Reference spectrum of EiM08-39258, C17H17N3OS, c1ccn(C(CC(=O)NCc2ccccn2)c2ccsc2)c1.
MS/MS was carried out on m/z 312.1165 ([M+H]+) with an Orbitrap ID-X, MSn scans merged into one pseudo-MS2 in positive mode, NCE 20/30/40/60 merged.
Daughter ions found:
S (over 30%) | 110.0598,135.0551,245.0744,137.0054,109.0758,65.0385
M (5 to 30%) | 109.0105,312.1165,92.0493,227.0639,162.0371
W (up to 5%) | 68.9792,203.0638
